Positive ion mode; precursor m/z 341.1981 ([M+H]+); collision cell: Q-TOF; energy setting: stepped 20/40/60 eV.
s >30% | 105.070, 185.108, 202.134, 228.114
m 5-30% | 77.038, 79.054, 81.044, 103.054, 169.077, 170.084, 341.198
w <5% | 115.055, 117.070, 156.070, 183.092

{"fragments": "228.114 C13H14N3O+, 202.134 C12H16N3+, 185.108 C12H13N2+, 169.077 C11H9N2+, 105.070 C8H9+", "formula": "C19H24N4O2", "rdbe": "10", "smiles": "c1(CCn2ccnc2CNC(=O)NC2CC3CCC2O3)ccccc1", "name": "1-{7-oxabicyclo[2.2.1]heptan-2-yl}-3-{[1-(2-phenylethyl)-1H-imidazol-2-yl]methyl}urea"}
